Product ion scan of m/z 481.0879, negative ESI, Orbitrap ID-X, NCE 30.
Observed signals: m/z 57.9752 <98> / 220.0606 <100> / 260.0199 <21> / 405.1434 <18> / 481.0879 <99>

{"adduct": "[M-H]-", "formula": "C24H22N2O5S2", "rdbe": "15", "smiles": "CC(=Cc1ccccc1)C=C1SC(=S)N(CCCC(=O)Nc2ccc(C(=O)O)c(O)c2)C1=O"}
